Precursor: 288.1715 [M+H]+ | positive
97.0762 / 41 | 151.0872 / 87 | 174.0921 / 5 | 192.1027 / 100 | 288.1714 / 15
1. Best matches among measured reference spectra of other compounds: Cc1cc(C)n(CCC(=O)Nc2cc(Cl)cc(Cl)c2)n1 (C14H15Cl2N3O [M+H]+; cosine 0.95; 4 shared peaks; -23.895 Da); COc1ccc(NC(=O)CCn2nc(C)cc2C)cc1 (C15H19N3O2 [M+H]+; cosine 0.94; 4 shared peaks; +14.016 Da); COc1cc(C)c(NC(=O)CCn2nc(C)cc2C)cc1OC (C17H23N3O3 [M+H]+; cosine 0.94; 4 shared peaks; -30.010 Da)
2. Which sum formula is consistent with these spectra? C16H21N3O2
3. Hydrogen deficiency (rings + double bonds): 8
4. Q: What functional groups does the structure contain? amide; benzene ring; pyrazole
5. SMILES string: c1(OCC)ccc(NC(=O)CCn2nc(C)cc2C)cc1
6. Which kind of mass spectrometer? Bruker timsTOF Pro 2
7. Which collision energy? 20 eV
8. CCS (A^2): 174.2
